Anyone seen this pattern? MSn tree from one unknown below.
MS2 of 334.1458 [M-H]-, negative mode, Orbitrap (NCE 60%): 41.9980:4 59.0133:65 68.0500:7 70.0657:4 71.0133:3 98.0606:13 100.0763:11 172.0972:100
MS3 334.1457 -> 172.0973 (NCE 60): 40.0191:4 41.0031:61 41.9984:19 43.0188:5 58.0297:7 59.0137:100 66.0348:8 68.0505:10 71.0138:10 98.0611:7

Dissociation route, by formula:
C18H21FNO4- -(C10H7FO)-> C8H14NO3-
Molecular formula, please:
C18H22FNO4
Best-matching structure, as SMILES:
C1CCC(CN(CCC(=O)O)C(=O)C2CCc3cc(F)ccc32)O1
